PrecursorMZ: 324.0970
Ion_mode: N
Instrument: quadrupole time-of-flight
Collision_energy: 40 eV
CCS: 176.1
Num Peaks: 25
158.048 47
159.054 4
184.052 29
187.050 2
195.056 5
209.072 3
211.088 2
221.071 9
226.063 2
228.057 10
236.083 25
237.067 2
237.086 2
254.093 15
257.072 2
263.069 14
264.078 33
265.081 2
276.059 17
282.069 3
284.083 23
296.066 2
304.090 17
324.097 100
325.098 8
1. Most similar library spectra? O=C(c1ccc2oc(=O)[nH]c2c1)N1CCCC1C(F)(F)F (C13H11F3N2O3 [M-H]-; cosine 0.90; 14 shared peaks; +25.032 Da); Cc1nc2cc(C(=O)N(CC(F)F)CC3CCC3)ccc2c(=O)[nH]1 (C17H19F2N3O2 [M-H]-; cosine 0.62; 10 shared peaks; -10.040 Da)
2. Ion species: [M-H]-
3. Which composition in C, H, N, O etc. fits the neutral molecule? C15H14F3N3O2
4. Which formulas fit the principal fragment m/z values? 304.090 C15H12F2N3O2-, 284.083 C15H11FN3O2-, 276.059 C13H8F2N3O2-, 264.078 C15H10N3O2-, 254.093 C14H12N3O2-, 236.083 C14H10N3O-, 184.052 C10H6N3O-, 158.048 C9H6N2O-
5. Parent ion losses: FH (hydrogen fluoride) to 304.090
6. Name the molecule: 2-methyl-7-[(2S)-2-(trifluoromethyl)pyrrolidine-1-carbonyl]-3,4-dihydroquinazolin-4-one
7. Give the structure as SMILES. FC(F)(F)C1CCCN1C(=O)c1ccc2c(=O)[nH]c(C)nc2c1
